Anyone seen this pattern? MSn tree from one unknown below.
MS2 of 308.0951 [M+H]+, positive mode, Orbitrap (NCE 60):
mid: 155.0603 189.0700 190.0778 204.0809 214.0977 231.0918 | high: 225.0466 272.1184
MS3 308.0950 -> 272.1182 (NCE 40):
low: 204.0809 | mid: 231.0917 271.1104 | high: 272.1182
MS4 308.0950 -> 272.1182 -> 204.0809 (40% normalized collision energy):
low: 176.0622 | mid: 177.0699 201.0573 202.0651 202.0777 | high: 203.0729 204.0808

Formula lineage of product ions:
C18H15ClN3+ -(ClH)-> C18H14N3+
Q: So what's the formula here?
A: C18H14ClN3
Q: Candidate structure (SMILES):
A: Cc1nnc2n1-c1ccccc1C(c1ccc(Cl)cc1)=CC2
